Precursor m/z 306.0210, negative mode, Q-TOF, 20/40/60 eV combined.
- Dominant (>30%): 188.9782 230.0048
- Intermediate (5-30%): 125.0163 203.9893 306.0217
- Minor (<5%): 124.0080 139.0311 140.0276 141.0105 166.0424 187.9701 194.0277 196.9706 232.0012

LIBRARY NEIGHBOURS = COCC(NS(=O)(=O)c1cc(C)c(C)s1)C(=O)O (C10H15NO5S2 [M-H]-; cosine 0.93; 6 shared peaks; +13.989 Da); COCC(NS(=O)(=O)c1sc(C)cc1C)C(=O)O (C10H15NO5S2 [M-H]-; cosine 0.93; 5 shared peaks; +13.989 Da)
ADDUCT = [M-H]-
CANDIDATE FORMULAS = C11H14ClNO5S (+0.5 ppm), C12H9F4NO2S (-2.4 ppm), C7H15FNO7PS (-2.6 ppm), C17H9NO3S (-6.6 ppm); 69 CHNOPSFCl formulas within 10 ppm
FORMULA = C11H14ClNO5S
NAME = 2-(4-chloro-3-methylbenzenesulfonamido)-3-methoxypropanoic acid
SMILES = COCC(NS(=O)(=O)c1ccc(Cl)c(C)c1)C(=O)O
